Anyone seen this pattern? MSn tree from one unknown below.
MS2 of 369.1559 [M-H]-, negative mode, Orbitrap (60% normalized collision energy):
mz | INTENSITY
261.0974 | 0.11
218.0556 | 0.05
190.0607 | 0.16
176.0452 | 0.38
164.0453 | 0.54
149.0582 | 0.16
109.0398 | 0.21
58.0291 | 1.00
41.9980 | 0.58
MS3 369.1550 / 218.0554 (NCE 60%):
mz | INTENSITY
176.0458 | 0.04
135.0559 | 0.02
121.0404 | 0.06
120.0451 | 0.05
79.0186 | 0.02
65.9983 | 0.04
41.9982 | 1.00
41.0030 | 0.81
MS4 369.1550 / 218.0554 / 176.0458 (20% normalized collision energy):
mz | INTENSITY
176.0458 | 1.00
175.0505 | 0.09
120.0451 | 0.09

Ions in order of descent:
C19H21N4O4-, minus C9H13NO gives C10H8N3O3-, minus C2H2O gives C8H6N3O2-
FORMULA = C19H22N4O4
SMILES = Cc1[nH]c2cc(=O)[nH]n2c(=O)c1CCC(=O)NC(CO)Cc1ccccc1
